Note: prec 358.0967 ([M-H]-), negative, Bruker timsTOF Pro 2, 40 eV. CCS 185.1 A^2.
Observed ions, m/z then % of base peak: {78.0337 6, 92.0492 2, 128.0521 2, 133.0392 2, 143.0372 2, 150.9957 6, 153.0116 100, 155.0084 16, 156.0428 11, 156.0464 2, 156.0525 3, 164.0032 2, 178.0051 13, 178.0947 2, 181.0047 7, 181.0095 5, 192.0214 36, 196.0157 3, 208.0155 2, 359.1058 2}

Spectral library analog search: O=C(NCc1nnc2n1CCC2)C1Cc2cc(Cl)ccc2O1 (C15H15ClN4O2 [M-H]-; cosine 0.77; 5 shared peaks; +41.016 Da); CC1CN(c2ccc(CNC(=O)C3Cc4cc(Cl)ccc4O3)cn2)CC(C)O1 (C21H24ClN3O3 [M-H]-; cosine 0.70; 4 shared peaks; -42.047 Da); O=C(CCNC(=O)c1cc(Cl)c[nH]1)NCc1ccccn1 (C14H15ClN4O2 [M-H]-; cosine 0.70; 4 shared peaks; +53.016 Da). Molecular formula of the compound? C18H18ClN3O3. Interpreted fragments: 192.0214 C10H7ClNO-; 178.0051 C9H5ClNO-; 153.0116 C8H6ClO-; 150.9957 C8H4ClO-; 78.0337 C5H4N-. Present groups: amide, benzene ring, pyridine, aryl chloride. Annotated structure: CN(Cc1ccncc1)C(=O)CNC(=O)C1Cc2cc(Cl)ccc2O1.
